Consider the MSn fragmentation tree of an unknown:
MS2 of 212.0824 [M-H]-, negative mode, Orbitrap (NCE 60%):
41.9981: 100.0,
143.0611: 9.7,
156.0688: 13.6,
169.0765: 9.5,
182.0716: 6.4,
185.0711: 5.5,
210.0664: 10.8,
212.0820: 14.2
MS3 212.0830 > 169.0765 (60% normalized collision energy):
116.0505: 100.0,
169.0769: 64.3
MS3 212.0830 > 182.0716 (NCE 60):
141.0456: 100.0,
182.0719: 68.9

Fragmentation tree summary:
C12H10N3O- -(CHNO)-> C11H9N2-
C12H10N3O- -(CH2O)-> C11H8N3-
{"formula": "C12H11N3O", "class": "Pyrrolopyridines", "smiles": "O=C1NCCc2[nH]c(-c3ccncc3)cc21"}
